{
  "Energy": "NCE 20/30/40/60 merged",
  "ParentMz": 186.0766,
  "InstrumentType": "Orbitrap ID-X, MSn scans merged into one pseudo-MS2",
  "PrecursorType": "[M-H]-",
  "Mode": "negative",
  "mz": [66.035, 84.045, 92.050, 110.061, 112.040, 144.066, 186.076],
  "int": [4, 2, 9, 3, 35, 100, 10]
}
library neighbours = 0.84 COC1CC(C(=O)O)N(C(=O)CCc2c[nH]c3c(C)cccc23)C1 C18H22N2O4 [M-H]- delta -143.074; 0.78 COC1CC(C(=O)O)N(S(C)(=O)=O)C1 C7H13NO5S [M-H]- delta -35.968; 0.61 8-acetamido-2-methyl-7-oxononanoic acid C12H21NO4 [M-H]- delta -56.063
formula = C8H13NO4
smiles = COC1CC(C(=O)O)N(C(C)=O)C1
